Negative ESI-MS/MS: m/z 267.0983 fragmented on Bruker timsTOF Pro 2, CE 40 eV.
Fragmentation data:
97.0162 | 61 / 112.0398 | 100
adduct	[M-H]-
formula	C12H16N2O5
fragments	112.0398 C5H6NO2-
smiles	COCc1cc(C(=O)N2CCCCC2C(=O)O)no1
name	1-[5-(methoxymethyl)-1,2-oxazole-3-carbonyl]piperidine-2-carboxylic acid
